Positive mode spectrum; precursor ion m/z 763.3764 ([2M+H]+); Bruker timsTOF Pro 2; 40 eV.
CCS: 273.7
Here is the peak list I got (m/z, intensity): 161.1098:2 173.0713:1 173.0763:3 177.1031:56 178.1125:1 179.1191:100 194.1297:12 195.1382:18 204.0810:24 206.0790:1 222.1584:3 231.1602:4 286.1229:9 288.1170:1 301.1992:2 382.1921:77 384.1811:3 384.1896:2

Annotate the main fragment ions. 194.1297 C10H16N3O+, 179.1191 C10H15N2O+, 177.1031 C10H13N2O+. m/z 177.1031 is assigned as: C10H13N2O+. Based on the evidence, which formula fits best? C17H27N5O3S. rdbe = 7. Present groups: sulfonamide, imidazole, pyrazole. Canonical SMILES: CCn1cc(C2OCCCC2NS(=O)(=O)c2cn(CC(C)C)cn2)cn1.
